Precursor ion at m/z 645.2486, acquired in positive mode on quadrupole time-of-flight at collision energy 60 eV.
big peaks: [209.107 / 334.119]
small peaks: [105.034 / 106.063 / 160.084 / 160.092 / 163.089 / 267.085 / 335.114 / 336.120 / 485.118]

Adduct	[2M+Na]+
Formula	C14H21N3O3S
Diagnostic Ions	105.034 = benzoyl
Smiles	CN(C)S(=O)(=O)NC1CCCN(C(=O)c2ccccc2)C1
Name	[(1-benzoylpiperidin-3-yl)sulfamoyl]dimethylamine
